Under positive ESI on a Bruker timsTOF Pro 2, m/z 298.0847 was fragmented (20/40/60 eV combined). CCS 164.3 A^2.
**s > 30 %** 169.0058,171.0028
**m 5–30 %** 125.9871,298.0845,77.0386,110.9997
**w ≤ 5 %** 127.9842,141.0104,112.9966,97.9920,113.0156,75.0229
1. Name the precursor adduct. [M+H]+
2. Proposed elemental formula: C14H16ClNO4
3. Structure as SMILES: COc1ccc(C(=O)N2CCC(C(=O)O)CC2)c(Cl)c1
